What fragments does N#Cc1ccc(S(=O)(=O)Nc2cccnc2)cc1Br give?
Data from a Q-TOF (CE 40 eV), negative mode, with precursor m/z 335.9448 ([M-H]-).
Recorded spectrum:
78.9179 100
92.0367 12
93.0448 40
116.0130 8
192.0579 47
195.9412 11
271.9830 56
335.9406 5
Collision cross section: 247.9
